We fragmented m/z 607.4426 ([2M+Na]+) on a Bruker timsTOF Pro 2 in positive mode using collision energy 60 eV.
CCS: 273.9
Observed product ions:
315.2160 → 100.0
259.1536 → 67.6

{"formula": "C16H28N4O", "smiles": "CC1(CNC(=O)c2cn(C(C)(C)C)nn2)CCCCCC1"}
